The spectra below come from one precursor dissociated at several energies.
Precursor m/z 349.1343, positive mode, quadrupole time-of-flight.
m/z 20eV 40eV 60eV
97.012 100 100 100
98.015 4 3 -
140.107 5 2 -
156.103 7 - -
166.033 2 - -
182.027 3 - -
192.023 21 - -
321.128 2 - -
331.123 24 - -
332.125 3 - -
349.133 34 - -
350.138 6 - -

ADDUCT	[M+H]+
FRAGMENTS	331.123 C16H19N4O2S+, 192.023 C8H6N3OS+, 97.012 C5H5S+
FORMULA	C16H20N4O3S
SMILES	O=C(O)CCC1CCCCN1C(=O)c1cn(Cc2cccs2)nn1
